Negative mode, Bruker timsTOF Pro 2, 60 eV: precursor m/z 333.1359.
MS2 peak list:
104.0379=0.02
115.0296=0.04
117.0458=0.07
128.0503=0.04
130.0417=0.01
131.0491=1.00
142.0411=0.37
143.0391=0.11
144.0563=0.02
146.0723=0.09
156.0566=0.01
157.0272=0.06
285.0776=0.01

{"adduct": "[M-H]-", "neutral_mass": "334.1430", "formula": "C19H18N4O2", "groups": "amide; methoxy; aniline nitrogen; nitrile; benzene ring; indole", "smiles": "C(C(=O)Nc1cc(C#N)ccc1NC)c1c[nH]c2ccc(OC)cc12"}
